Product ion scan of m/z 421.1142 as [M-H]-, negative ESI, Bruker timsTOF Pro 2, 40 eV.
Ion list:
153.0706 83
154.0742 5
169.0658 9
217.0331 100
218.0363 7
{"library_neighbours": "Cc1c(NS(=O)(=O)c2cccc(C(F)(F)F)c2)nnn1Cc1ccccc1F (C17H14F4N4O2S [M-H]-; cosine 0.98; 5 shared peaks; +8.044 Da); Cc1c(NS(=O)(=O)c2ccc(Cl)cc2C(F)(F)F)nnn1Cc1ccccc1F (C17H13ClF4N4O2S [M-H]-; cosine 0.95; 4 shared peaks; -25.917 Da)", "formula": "C22H19FN4O2S", "fragments": "217.0331 C12H9O2S-", "groups": "sulfonamide; benzene ring; aryl fluoride", "name": "N-{1-[(3-fluorophenyl)methyl]-5-methyl-1H-1,2,3-triazol-4-yl}-[1,1'-biphenyl]-3-sulfonamide", "smiles": "N(c1nnn(Cc2cccc(F)c2)c1C)S(=O)(=O)c1cccc(-c2ccccc2)c1"}
